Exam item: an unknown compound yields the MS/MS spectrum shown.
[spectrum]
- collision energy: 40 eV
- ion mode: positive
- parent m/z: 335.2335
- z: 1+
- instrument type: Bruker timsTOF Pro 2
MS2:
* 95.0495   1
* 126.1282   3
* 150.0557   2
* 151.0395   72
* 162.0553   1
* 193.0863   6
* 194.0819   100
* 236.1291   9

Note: [M+H]+ assumed; M = 335.2335 - 1.0073 = 334.2262 Da.
Of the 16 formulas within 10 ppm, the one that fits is C19H30N2O3 (+1.7 ppm, RDBE 6).
The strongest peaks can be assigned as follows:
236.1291 C13H18NO3+, loss of C6H13N
194.0819 C10H12NO3+, loss of C9H19N
193.0863 C11H13O3+, loss of C8H18N2
151.0395 C8H7O3+, loss of C11H24N2
126.1282 C8H16N+, loss of C11H15NO3
Observed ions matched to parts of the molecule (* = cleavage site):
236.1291 *CCNC(=O)c1ccc(OC)cc1OC(C)C
193.0863 *C(=O)c1ccc(OC)cc1OC(C)C
151.0395 *Oc1cc(OC)ccc1C(*)=O
126.1282 *CCN1CCCCC1C
Compound: c1(OC)ccc(C(=O)NCCN2CCCCC2C)c(OC(C)C)c1; Formula: C19H30N2O3
Stereo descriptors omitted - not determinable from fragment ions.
